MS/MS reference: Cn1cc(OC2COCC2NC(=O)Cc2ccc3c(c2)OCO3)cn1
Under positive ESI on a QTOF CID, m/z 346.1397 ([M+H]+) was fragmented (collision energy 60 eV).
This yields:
mz,intensity,formula
77.039,225,C6H5+
79.055,73,C6H7+
99.056,140,C4H7N2O+
105.034,114,C7H5O+
111.056,42,C5H7N2O+
135.045,999,C8H7O2+
Collision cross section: 172.2
